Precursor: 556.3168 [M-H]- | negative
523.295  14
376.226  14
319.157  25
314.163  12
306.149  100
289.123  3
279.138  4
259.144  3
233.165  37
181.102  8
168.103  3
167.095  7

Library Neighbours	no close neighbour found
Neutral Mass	557.3254
Formula	C34H43N3O4
Precursor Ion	C34H42N3O4-
Smiles	Cc1cc(CCCC(CC(=O)NO)C(=O)NC(C(=O)NC(C)c2ccccc2)C(C)(C)C)ccc1-c1ccccc1
Instrument	Orbitrap ID-X
Collision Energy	NCE 45%
